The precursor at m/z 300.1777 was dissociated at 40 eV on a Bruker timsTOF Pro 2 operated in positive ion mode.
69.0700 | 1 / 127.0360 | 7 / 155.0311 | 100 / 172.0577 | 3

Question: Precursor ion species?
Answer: [M+H]+
Question: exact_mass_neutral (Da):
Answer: 299.1697
Question: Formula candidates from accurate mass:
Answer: C16H23F2NO2 (+2.5 ppm), C10H25N3O7 (+3.9 ppm), C19H22FNO (+6.3 ppm), C11H26FN3O3S (+8.5 ppm), C15H25NO5 (-9.5 ppm); 17 CHNOPSFCl formulas within 10 ppm
Question: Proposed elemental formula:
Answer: C16H23F2NO2
Question: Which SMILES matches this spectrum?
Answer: CCC(CC)(CCO)CNC(=O)c1cc(C)c(F)cc1F
